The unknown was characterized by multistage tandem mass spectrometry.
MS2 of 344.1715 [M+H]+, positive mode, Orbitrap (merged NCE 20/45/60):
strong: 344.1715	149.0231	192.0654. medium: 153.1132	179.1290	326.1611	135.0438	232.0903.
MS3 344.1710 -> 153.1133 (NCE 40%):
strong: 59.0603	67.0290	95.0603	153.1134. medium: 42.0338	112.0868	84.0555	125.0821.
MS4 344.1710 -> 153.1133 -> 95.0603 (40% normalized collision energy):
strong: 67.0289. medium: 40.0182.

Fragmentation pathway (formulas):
C17H22N5O3+ -(C10H9NO3)-> C7H13N4+ -(C2H6N2)-> C5H7N2+
FORMULA	C17H21N5O3
SMILES	CCNc1cc(NCCNC(=O)c2ccc3c(c2)OCO3)nc(C)n1
